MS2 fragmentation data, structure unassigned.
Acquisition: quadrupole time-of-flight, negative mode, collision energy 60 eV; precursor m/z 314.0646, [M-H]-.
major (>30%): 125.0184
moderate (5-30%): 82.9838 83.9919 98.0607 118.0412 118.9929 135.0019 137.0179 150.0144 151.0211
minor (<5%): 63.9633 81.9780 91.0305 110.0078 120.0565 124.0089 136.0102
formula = C12H17N3O3S2
smiles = CS(=O)(=O)Nc1nc2c(s1)CN(C(=O)CC1CC1)CC2
